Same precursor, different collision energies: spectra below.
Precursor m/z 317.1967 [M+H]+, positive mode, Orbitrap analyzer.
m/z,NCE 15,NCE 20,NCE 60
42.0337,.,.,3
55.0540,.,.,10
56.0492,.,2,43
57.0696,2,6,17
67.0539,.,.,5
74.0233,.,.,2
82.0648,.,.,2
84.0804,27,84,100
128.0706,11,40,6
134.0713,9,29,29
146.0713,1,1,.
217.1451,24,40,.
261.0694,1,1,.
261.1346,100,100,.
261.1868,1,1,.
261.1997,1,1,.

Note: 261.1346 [C13H17N4O2+] is the top peak at low CE, replaced by 84.0804 [C5H10N+] once the energy is high.
1. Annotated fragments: 261.1346 C13H17N4O2+, 217.1451 C12H17N4+, 134.0713 C7H8N3+, 128.0706 C6H10NO2+, 84.0804 C5H10N+, 57.0696 C4H9+, 56.0492 C3H6N+
2. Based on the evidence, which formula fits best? C17H24N4O2
3. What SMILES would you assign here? CN(c1cc(C#N)ccn1)C1CCN(C(=O)OC(C)(C)C)CC1
